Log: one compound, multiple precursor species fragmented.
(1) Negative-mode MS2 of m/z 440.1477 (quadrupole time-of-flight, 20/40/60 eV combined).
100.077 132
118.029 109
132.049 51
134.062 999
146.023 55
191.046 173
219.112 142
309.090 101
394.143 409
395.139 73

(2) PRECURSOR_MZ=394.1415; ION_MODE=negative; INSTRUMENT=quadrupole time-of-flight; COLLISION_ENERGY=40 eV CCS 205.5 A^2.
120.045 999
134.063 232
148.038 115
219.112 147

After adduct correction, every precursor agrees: 395.1495 from 440.1477 as [M+HCOO]-; 395.1488 from 394.1415 as [M-H]-.
Which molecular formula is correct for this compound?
C21H21N3O5
Main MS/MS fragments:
from the [M+HCOO]- precursor, 394.143 C21H20N3O5-, 191.046 C9H7N2O3-, 134.062 C8H8NO-, 118.029 C7H4NO-, 100.077 C5H10NO-
Which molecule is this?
4-[2-(2-oxo-2,3-dihydro-1,3-benzoxazol-3-yl)acetyl]-N-propyl-3,4-dihydro-2H-1,4-benzoxazine-2-carboxamide
Write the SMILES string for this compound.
CCCNC(=O)C1CN(C(=O)Cn2c(=O)oc3ccccc32)c2ccccc2O1
